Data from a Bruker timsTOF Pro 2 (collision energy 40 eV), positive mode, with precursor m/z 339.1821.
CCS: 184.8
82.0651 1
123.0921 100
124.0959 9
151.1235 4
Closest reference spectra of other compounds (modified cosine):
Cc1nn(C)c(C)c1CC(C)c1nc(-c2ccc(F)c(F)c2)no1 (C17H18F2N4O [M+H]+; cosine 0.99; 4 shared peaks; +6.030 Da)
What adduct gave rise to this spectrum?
[M+H]+
What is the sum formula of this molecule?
C19H22N4O2
Translate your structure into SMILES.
Cc1nn(C)c(C)c1CC(C)c1nc(-c2ccc3c(c2)CCO3)no1
What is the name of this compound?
3-(2,3-dihydro-1-benzofuran-5-yl)-5-[1-(1,3,5-trimethyl-1H-pyrazol-4-yl)propan-2-yl]-1,2,4-oxadiazole
